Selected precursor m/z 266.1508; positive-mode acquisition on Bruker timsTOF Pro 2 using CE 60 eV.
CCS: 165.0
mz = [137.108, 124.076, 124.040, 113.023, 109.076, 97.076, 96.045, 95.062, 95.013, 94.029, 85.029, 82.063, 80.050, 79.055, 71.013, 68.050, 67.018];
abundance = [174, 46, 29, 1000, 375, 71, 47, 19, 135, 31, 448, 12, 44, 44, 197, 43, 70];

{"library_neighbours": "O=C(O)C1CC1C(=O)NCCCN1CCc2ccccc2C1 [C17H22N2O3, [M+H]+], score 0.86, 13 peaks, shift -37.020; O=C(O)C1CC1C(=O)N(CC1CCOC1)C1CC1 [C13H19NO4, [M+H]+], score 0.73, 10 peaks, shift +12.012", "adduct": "[M+H]+", "formula": "C13H19N3O3", "fragments": "137.108 C8H13N2+, 113.023 C5H5O3+, 109.076 C6H9N2+, 97.076 C5H9N2+, 95.013 C5H3O2+, 85.029 C4H5O2+, 71.013 C3H3O2+, 67.018 C4H3O+", "smiles": "Cc1cc(C)n(CCCNC(=O)C2CC2C(=O)O)n1"}
